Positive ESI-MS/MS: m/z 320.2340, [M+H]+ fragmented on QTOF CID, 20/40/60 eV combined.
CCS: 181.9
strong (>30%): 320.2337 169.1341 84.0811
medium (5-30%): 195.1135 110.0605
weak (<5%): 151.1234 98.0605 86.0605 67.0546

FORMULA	C18H29N3O2
SMILES	O=C(NCC1CC2CCC1C2)N1CCCC(N2CCCC2=O)C1
